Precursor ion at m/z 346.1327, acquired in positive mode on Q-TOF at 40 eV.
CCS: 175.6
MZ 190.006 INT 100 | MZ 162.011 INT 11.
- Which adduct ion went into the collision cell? [M+H]+
- what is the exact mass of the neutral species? 345.1244
- Candidate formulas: C14H21FN3O4P (+0.2 ppm), C12H24FNO7S (-0.9 ppm), C18H20ClN3O2 (+3.0 ppm), C10H25Cl2N7S (-4.3 ppm), C13H21Cl2N7 (+5.4 ppm); 64 CHNOPSFCl formulas within 10 ppm
- Top-ranked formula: C18H20ClN3O2
- Formula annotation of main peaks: 190.006 C10H5ClNO+; 162.011 C9H5ClN+
- Rings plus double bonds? 10
- Known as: 3-[1-(6-chloroquinoline-8-carbonyl)piperidin-3-yl]propanamide
- Structure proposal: NC(=O)CCC1CCCN(C(=O)c2cc(Cl)cc3cccnc23)C1
